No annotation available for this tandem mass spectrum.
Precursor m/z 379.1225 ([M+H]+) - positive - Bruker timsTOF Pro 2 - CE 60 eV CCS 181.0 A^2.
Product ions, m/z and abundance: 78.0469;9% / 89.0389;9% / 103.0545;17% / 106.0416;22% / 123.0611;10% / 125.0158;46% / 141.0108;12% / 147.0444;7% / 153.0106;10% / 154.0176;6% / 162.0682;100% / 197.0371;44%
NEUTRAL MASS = 378.1146
PRECURSOR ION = C19H21ClFN2O3+
DIAGNOSTIC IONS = 125.0158 = chlorobenzyl
FORMULA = C19H20ClFN2O3
RDBE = 10
GROUPS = urea; benzene ring; aryl fluoride; aryl chloride
SMILES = O=C(NCCc1ccc(F)cc1)NCCc1cc(Cl)c2c(c1)OCCO2
